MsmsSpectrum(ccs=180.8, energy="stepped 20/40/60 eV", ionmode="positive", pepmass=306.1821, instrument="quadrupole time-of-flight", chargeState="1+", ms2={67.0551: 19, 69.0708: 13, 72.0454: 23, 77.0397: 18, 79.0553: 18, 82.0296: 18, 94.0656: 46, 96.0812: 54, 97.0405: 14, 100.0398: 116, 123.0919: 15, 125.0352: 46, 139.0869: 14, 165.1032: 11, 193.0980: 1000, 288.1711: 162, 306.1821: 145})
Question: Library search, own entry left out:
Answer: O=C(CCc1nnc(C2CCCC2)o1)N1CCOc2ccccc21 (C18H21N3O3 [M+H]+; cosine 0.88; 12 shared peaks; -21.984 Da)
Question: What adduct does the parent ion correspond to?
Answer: [M+H]+
Question: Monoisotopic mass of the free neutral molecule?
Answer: 305.1739
Question: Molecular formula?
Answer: C16H23N3O3
Question: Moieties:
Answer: amide; alcohol; pyrrolidine
Question: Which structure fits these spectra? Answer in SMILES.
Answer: O=C(CCc1nnc(C2CCCC2)o1)N1CC(O)C2(CC2)C1
